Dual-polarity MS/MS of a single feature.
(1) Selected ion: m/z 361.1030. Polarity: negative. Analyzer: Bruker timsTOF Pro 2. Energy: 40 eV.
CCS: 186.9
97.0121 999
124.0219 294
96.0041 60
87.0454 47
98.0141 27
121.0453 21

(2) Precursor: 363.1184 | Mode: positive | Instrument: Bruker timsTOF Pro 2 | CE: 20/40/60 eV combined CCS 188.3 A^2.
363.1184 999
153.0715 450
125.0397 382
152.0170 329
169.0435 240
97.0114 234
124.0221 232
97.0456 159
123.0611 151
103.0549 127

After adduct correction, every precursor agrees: 362.1103 from 361.1030 as [M-H]-; 362.1111 from 363.1184 as [M+H]+.
What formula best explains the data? C18H19FN2O3S
Which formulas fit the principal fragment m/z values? from the [M+H]+ precursor, 169.0435 C7H9N2OS+, 153.0715 C9H10FO+, 123.0611 C8H8F+, 97.0456 C6H6F+
Which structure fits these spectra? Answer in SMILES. s1cnc(C2CC2)c1C(=O)NC(CC(=O)OCC)c1ccc(F)cc1
